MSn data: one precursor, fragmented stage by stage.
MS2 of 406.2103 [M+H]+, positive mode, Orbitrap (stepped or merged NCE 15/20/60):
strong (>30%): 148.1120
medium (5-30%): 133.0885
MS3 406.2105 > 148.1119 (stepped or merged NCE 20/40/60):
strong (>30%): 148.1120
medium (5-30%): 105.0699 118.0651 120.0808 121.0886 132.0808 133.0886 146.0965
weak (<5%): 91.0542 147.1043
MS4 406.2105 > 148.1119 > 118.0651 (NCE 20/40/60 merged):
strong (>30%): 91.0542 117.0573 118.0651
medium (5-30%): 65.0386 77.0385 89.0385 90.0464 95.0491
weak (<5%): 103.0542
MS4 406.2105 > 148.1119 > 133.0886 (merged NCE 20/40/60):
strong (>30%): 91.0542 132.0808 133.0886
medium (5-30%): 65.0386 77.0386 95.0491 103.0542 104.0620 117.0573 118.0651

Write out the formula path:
C22H27F3N3O+ -(C12H13F3N2O)-> C10H14N+ -(C2H6)-> C8H8N+
C22H27F3N3O+ -(C12H13F3N2O)-> C10H14N+ -(CH3)-> C9H11N+
Deduce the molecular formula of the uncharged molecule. C22H26F3N3O. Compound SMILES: CC(NC(=O)C1CNCC1c1ccc(C(F)(F)F)cc1)c1ccc(N(C)C)cc1.
